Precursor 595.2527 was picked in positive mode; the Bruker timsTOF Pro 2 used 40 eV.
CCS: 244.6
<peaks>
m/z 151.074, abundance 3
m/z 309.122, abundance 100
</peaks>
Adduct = [2M+Na]+
Formula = C16H18N2O3
Groups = amide; methoxy; benzene ring; pyridine
Smiles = COc1ccc(CN(C)C(=O)c2ccccn2)c(OC)c1
